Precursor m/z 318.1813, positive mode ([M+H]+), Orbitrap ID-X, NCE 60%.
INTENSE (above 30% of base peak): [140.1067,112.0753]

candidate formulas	C17H23N3O3 (+0.3 ppm), C12H26F3N3OS (-2.7 ppm), C13H27F3NO2P (+2.8 ppm), C15H28NO4P (-5.0 ppm); 13 CHNOPSFCl formulas within 5 ppm
formula	C17H23N3O3
precursor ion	C17H24N3O3+
groups	amide, tertiary amine, benzene ring, morpholine
smiles	CNC(=O)c1cccc(NC(=O)C2(N3CCOCC3)CCC2)c1
